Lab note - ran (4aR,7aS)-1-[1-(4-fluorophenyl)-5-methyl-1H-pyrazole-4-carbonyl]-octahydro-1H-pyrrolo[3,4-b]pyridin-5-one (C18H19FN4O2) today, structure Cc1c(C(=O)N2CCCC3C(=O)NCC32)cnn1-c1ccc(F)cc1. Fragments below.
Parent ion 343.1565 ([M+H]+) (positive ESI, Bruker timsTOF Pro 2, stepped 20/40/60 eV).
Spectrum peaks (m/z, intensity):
**intense [over 30%]** 203.062; 343.157
**moderate [5 to 30%]** 136.056; 95.030; 148.056
**faint [up to 5%]** 134.041; 175.066; 160.043; 151.067; 174.059
